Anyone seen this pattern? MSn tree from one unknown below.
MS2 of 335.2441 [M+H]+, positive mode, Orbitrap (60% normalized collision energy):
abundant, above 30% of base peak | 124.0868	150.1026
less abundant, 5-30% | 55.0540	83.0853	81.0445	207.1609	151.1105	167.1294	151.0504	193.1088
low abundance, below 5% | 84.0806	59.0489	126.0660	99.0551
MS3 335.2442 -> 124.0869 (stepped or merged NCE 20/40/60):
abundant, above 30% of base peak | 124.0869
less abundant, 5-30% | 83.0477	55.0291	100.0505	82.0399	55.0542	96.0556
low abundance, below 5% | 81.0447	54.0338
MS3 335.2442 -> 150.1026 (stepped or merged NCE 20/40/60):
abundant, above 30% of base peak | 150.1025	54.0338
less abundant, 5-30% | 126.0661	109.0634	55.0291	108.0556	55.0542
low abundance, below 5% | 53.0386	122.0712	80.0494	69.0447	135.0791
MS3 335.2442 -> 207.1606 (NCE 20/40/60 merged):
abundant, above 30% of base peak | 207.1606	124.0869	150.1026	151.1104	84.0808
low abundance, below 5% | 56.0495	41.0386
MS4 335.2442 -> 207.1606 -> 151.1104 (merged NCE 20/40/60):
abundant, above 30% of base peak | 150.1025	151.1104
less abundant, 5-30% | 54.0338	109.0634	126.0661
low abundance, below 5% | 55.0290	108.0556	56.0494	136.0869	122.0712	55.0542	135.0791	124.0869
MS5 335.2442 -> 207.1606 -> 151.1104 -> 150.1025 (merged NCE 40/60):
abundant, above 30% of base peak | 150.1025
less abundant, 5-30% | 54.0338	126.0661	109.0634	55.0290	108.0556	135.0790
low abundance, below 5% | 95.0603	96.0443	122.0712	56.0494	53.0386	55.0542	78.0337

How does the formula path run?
C18H31N4O2+ -(C12H21NO2)-> C6H10N3+
C18H31N4O2+ -(C10H19NO2)-> C8H12N3+
C18H31N4O2+ -(C7H12O2)-> C11H19N4+ -(C3H6N)-> C8H13N3+ -(H)-> C8H12N3+
Formula	C18H30N4O2
Smiles	CCC(OC1CCCCC1)C(=O)NC(C)c1nnc2n1CCCC2
